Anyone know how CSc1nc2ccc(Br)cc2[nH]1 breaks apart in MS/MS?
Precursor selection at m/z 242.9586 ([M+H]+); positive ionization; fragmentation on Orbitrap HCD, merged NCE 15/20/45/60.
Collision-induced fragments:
242.959 / 999
227.935 / 378
149.017 / 259
131.060 / 64
122.006 / 51
195.963 / 45
105.045 / 32
164.040 / 23
